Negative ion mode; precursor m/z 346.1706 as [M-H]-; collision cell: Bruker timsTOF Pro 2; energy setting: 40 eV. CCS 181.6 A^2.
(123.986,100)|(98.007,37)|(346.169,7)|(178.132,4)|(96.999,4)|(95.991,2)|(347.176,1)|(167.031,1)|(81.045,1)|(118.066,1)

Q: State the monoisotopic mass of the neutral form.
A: 347.1780
Q: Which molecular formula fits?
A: C17H25N5OS
Q: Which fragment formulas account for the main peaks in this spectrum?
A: 123.986 C5H2NOS-, 98.007 C4H4NS-, 96.999 C4H3NS-
Q: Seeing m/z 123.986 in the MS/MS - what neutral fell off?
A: C12H22N4
Q: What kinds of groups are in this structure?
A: tertiary amine, urea, piperidine, thiophene, pyrazole
Q: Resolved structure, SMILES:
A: CN(CC1CCCN(C)C1c1cnn(C)c1)C(=O)Nc1ccsc1
